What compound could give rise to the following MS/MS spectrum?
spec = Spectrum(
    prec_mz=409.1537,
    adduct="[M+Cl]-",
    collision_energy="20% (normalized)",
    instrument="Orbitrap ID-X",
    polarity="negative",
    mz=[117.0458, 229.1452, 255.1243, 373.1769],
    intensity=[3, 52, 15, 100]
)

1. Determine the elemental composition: C21H22N6O
2. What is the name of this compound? Glasdegib
3. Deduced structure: CN1CCC(NC(=O)Nc2ccc(C#N)cc2)CC1c1nc2ccccc2[nH]1
